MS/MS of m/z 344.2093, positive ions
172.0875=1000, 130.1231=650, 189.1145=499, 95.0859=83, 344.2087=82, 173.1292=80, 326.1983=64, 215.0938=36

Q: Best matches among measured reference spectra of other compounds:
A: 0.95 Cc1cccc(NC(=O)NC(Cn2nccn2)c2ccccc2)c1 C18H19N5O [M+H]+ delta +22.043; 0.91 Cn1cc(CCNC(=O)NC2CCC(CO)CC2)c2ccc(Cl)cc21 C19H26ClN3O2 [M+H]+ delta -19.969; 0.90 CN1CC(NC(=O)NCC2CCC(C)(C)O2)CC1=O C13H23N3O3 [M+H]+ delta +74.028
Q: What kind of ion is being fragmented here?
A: [M+H]+
Q: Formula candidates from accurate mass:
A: C10H27ClFN9O (+2.7 ppm), C18H25N5O2 (+3.5 ppm), C15H29ClF3N3 (+5.3 ppm), C13H26ClN9 (+6.0 ppm); 27 CHNOPSFCl formulas within 10 ppm
Q: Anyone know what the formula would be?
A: C18H25N5O2
Q: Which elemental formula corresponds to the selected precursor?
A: C18H26N5O2+
Q: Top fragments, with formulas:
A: 189.1145 C10H13N4+; 173.1292 C8H17N2O2+; 172.0875 C10H10N3+; 130.1231 C7H16NO+; 95.0859 C7H11+
Q: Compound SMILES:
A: CC(NC(=O)NC1CCCCC1CO)c1cccc(-n2cncn2)c1
Q: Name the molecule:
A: 3-[2-(hydroxymethyl)cyclohexyl]-1-{1-[3-(1H-1,2,4-triazol-1-yl)phenyl]ethyl}urea
Q: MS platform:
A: Bruker timsTOF Pro 2
Q: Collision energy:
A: 20 eV
Q: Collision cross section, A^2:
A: 181.0
